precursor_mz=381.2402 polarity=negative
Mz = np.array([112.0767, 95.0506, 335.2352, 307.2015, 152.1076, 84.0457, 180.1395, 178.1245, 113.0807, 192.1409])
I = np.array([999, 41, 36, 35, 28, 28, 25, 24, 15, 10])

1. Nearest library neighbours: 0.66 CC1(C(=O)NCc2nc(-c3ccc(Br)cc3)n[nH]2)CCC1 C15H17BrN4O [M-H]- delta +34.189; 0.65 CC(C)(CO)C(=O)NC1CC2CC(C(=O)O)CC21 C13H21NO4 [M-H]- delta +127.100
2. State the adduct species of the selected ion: [M+HCOO]-
3. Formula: C19H32N2O3
4. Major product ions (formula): 335.2352 C19H31N2O3-; 307.2015 C17H27N2O3-; 112.0767 C6H10NO-; 95.0506 C6H7O-
5. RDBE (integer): 5
6. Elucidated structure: CC1(C(=O)NCC2(CNC(=O)C3(C)CCC3)CCOCC2)CCC1
7. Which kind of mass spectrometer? Bruker timsTOF Pro 2
8. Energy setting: 60 eV
9. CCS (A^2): 194.7
